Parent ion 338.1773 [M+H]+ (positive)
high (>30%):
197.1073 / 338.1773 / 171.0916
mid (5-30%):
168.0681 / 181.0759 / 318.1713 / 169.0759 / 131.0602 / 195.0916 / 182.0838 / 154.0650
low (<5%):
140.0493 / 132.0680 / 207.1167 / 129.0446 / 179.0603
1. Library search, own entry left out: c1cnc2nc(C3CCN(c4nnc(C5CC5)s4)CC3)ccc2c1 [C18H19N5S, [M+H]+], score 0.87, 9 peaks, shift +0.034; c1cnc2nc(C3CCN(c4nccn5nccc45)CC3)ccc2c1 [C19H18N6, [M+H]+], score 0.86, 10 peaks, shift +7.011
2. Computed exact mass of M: 337.1703
3. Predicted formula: C19H20FN5
4. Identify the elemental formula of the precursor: C19H21FN5+
5. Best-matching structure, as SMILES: CCc1ncnc(N2CCC(c3ccc4cccnc4n3)CC2)c1F
6. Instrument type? Orbitrap ID-X, MSn scans merged into one pseudo-MS2
7. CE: merged NCE 20/40/45/60
